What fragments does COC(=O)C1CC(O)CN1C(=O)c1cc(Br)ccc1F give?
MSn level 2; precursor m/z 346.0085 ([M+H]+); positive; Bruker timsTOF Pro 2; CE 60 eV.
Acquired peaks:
+++, above 30% of base peak: 172.940 [C6H3BrF+] 200.937. ++, 5-30%: 94.022 [C6H3F+]. +, below 5%: 74.016 [C6H2+] 152.933 [C6H2Br+].
